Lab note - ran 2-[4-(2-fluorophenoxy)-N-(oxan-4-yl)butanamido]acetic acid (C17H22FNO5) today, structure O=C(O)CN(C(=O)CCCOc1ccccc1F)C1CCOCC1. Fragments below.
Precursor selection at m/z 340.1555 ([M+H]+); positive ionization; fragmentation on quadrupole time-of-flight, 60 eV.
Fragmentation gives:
strong (>30%): 77.039 95.030 97.044 98.061 125.040
medium (5-30%): 69.034 83.029 88.040 109.045 111.024 115.055 139.056
